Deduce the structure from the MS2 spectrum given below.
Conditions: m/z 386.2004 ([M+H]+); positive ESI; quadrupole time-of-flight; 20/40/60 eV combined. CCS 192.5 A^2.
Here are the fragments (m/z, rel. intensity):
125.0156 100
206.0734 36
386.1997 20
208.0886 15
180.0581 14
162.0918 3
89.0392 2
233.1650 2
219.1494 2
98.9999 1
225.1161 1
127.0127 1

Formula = C22H28ClN3O
Smiles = c1cc(Cl)ccc1CN1CCC(NC2CCCOC2c2ccncc2)CC1
